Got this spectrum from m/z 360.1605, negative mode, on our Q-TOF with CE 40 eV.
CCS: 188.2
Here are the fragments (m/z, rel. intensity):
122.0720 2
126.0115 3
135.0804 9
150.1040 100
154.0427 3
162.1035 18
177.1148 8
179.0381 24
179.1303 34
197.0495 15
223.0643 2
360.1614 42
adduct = [M-H]-
formula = C18H24ClN5O
name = 4-chloro-N-ethyl-2-[4-(5-ethyl-1H-1,2,4-triazol-3-yl)piperidine-1-carbonyl]aniline
smiles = CCNc1ccc(Cl)cc1C(=O)N1CCC(c2n[nH]c(CC)n2)CC1
